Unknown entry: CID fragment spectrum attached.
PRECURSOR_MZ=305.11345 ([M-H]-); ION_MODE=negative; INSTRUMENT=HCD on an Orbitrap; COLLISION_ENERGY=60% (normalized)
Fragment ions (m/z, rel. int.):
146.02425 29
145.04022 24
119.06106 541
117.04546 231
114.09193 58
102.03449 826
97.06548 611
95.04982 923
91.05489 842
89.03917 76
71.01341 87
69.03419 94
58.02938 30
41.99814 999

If [M-H]- is correct, the neutral compound is 305.11345 + 1.0073 = 306.1207 Da.
Mass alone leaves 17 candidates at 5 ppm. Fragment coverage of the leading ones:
C9H19N6O4P +0.6 ppm, 99%
C16H19FN2OS +1.7 ppm, 98%
C13H20F2N2O2S -2.1 ppm, 99%
C15H18N2O5 -2.8 ppm, 100%
Best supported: C15H18N2O5, mass error -2.8 ppm, RDBE 8.
Fragments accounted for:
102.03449 C7H4N-, loss of C8H13NO5
97.06548 C6H9O-, loss of C9H8N2O4
95.04982 C6H7O-, loss of C9H10N2O4
91.05489 C7H7-, loss of C8H10N2O5
41.99814 CNO-, loss of C14H17NO4; cyanate
Fragment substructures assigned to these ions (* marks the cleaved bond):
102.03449 *N=Cc1ccccc1*
Compound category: Benzene and substituted derivatives / Benzoic acids and derivatives
Output: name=IDE1; formula=C15H18N2O5; smiles=O=C(CCCCCC(=O)O)NN=Cc1ccccc1C(=O)O
